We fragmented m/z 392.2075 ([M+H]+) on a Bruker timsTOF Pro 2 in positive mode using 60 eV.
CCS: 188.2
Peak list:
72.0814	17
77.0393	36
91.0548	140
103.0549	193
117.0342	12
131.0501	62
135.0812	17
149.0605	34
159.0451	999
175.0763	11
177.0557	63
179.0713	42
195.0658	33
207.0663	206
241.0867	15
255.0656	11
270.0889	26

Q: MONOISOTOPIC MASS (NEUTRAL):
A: 391.1995
Q: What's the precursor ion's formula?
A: C21H30NO6+
Q: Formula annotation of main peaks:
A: 207.0663 C11H11O4+, 179.0713 C10H11O3+, 177.0557 C10H9O3+, 159.0451 C10H7O2+, 131.0501 C9H7O+, 103.0549 C8H7+, 91.0548 C7H7+, 77.0393 C6H5+
Q: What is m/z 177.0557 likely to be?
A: C10H9O3+
Q: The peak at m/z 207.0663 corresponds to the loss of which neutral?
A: C10H19NO2
Q: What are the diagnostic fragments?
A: 91.0548 = benzyl/tropylium, 77.0393 = phenyl
Q: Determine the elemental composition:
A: C21H29NO6
Q: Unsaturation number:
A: 8
Q: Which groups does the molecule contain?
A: lactone, amide, phenol, alcohol, methoxy, benzene ring
Q: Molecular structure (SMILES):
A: COc1c(C)c2c(c(O)c1CC=C(C)CCC(=O)NCC(C)(C)O)C(=O)OC2
